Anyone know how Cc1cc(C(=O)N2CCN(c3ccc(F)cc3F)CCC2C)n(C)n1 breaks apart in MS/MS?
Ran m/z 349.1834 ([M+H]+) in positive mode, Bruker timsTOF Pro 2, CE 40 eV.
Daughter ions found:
97.0763 36
123.0557 999
142.0468 46
166.0981 442
211.0683 97
349.1834 101
Ion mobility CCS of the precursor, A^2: 179.1
